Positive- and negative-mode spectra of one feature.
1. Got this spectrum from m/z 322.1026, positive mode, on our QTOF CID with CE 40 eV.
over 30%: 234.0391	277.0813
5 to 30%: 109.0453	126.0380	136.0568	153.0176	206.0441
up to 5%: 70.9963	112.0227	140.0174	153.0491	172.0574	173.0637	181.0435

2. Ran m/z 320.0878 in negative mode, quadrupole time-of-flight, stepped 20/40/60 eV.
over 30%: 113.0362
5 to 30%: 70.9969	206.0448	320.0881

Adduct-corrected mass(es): 321.0953 from 322.1026 as [M+H]+, 321.0951 from 320.0878 as [M-H]-.
Question: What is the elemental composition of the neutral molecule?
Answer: C15H16FN3O2S
Question: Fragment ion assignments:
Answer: from the [M+H]+ precursor, 277.0813 C14H14FN2OS+, 234.0391 C12H9FNOS+, 206.0441 C11H9FNS+, 181.0435 C8H9N2OS+, 109.0453 C7H6F+
Question: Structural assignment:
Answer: Cc1nc(Cc2ccc(F)cc2)sc1C(=O)NC(C)C(N)=O
